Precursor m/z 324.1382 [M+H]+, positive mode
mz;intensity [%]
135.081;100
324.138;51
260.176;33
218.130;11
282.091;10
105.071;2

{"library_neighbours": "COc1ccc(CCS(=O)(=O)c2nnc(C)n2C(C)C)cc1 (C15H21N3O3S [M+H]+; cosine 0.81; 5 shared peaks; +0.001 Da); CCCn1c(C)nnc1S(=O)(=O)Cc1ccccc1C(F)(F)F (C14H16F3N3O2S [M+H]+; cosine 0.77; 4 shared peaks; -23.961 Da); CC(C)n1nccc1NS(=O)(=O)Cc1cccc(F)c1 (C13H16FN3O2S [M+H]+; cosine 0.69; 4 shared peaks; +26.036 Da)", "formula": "C15H21N3O3S", "smiles": "c1(C)nnc(S(=O)(=O)CCc2ccc(OC)cc2)n1CCC", "instrument": "Bruker timsTOF Pro 2", "collision_energy": "20 eV", "ccs": "166.8"}
